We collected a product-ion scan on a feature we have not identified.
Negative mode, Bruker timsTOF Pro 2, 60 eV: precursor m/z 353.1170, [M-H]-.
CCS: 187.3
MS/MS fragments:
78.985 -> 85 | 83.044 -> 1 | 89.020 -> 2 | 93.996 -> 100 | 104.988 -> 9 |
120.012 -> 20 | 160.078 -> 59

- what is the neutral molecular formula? C16H22N2O5S
- What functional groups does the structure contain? carboxylic acid, amide, sulfonamide, benzene ring
- Annotated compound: 4-[3-(4-methanesulfonyl-1,4-diazepan-1-yl)-3-oxopropyl]benzoic acid
- What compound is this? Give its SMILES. O=S(C)(=O)N1CCCN(C(=O)CCc2ccc(C(=O)O)cc2)CC1
